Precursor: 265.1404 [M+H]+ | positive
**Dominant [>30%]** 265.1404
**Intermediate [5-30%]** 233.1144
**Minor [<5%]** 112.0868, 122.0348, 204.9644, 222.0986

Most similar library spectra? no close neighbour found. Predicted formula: C11H16N6O2. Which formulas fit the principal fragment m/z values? 233.1144 C10H13N6O+. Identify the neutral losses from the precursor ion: CH4O (methanol) to 233.1144. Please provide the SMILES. COCc1cc(=O)n2[nH]c(N3CCNCC3)nc2n1. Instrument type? Orbitrap ID-X. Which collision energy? NCE 20%.
